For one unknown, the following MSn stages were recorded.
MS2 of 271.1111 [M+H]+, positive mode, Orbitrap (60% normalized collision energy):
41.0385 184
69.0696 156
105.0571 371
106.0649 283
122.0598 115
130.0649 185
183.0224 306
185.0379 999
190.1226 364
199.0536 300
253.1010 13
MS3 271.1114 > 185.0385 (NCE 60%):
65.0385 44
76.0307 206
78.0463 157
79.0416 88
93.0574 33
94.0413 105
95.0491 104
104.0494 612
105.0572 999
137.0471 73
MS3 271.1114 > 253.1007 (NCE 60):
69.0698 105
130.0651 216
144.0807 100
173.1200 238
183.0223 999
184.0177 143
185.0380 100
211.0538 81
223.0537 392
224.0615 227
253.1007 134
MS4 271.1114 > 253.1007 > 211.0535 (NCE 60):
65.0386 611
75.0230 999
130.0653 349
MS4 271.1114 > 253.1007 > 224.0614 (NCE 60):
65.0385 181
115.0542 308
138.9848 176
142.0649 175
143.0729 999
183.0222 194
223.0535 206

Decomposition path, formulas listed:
C12H19N2O3S+ -(C5H10O)-> C7H9N2O2S+
C12H19N2O3S+ -(H2O)-> C12H17N2O2S+ -(C3H6)-> C9H11N2O2S+
C12H19N2O3S+ -(H2O)-> C12H17N2O2S+ -(C2H5)-> C10H12N2O2S+
- So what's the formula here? C12H18N2O3S
- Write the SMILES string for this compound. NS(=O)(=O)c1ccc(N2CCC(CO)CC2)cc1
